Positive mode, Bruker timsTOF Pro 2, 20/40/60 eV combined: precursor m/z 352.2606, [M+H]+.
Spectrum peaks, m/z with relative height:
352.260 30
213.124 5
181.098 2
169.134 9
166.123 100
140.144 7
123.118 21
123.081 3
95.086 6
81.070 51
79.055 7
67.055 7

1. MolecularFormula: C19H33N3O3
2. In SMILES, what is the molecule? COCCC(=O)N1CCC(NC(=O)N2C(C)CC3CCCCC32)CC1
